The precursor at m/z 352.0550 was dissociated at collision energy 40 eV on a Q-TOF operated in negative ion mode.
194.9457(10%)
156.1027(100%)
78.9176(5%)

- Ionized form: [M-H]-
- What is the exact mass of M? 353.0627
- Which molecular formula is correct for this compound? C16H20BrNO3
- Product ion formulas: 194.9457 C8H4BrO-; 156.1027 C8H14NO2-; 78.9176 Br-
- What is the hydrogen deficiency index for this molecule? 7
- Canonical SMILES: O=C(O)CCC1CCCN(C(=O)Cc2cccc(Br)c2)C1
